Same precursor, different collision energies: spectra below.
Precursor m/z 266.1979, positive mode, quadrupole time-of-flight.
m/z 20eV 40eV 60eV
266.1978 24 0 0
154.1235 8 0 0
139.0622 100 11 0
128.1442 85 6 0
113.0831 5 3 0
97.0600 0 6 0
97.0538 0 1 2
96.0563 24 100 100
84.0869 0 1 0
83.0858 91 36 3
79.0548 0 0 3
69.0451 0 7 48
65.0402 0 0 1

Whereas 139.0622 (C5H7N4O+) is the most intense fragment under gentle conditions, 96.0563 (C4H6N3+) prevails under harsh ones.
Adduct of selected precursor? [M+H]+. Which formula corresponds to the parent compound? C13H23N5O. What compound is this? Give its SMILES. CCN(C(=O)NCc1ncn(C)n1)C1CC(C)(C)C1.
